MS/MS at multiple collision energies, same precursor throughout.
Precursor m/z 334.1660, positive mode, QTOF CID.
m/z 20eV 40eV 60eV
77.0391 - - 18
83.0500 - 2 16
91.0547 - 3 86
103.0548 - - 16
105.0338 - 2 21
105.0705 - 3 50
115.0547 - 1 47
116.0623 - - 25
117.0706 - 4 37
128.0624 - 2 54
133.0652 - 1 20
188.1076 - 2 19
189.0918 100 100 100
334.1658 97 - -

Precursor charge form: [M+H]+
Annotate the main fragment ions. 189.0918 C12H13O2+, 188.1076 C12H14NO+, 133.0652 C9H9O+, 128.0624 C10H8+, 117.0706 C9H9+, 116.0623 C9H8+, 115.0547 C9H7+, 105.0705 C8H9+
Composition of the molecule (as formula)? C18H23NO5
Write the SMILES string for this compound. O=C(O)CC1(NC(=O)c2ccc(C3CCOCC3)cc2)CCOC1
